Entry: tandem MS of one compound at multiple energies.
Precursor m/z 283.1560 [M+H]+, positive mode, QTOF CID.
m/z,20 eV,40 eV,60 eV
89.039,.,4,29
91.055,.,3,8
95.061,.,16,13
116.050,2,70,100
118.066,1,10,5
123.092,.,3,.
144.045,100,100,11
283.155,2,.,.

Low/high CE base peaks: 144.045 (C9H6NO+) / 116.050 (C8H6N+).
{"fragments": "144.045 C9H6NO+, 116.050 C8H6N+, 95.061 C5H7N2+", "formula": "C16H18N4O", "name": "N-[3-(1-methyl-1H-pyrazol-4-yl)propyl]-1H-indole-6-carboxamide", "smiles": "Cn1cc(CCCNC(=O)c2ccc3cc[nH]c3c2)cn1"}
